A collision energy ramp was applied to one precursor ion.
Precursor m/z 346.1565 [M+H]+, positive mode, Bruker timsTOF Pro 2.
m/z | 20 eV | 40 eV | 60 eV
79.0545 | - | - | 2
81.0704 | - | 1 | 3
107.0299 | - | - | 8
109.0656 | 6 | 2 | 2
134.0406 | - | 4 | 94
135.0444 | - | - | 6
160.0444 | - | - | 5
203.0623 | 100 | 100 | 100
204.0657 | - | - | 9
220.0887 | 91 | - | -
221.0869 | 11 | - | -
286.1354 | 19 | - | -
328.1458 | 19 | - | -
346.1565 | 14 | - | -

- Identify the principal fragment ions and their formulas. 328.1458 C18H19FN3O2+; 286.1354 C16H17FN3O+; 220.0887 C11H11FN3O+; 203.0623 C11H8FN2O+
- Suggest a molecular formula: C18H20FN3O3
- Tentative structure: Cn1nc(C(=O)NC2(CC(=O)O)CCCC2)cc1-c1ccc(F)cc1
